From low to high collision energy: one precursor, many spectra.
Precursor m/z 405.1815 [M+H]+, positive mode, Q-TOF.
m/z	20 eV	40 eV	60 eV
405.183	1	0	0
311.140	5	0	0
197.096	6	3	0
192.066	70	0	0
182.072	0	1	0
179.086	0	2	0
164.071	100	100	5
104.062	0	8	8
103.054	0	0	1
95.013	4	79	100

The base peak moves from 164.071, C9H10NO2+, at the lowest energy to 95.013, C5H3O2+, at the highest.
FORMULA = C24H24N2O4
NAME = 1-(furan-2-carbonyl)-N-{[4-(phenoxymethyl)phenyl]methyl}pyrrolidine-2-carboxamide
SMILES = c1ccc(C(=O)N2CCCC2C(=O)NCc2ccc(COc3ccccc3)cc2)o1
